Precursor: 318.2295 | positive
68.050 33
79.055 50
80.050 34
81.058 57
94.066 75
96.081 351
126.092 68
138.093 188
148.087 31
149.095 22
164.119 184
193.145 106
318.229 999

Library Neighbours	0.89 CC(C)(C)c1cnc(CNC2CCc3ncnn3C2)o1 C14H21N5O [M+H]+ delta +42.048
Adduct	[M+H]+
Formula	C17H27N5O
Precursor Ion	C17H28N5O+
Smiles	CC(C)c1nc2n(n1)CC(NCc1ncc(C(C)(C)C)o1)CC2
Instrument	Bruker timsTOF Pro 2
Collision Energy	stepped 20/40/60 eV
Ccs	188.4
